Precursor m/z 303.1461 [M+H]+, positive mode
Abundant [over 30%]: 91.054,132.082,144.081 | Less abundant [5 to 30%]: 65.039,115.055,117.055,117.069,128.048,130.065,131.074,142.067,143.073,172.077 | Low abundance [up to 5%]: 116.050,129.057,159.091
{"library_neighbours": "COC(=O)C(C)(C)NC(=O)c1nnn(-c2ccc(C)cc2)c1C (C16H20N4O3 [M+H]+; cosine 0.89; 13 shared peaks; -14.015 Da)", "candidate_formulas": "C14H23ClN2O3 (-3.0 ppm), C15H18N4O3 (+3.1 ppm), C9H19N8O2P (+6.5 ppm), C8H23FN6OS2 (+9.7 ppm); 32 CHNOPSFCl formulas within 10 ppm", "formula": "C15H18N4O3", "smiles": "Cc1cccc(-n2nnc(C(=O)NCC(C)C(=O)O)c2C)c1", "instrument": "Bruker timsTOF Pro 2", "collision_energy": "60 eV", "ccs": "174.1"}
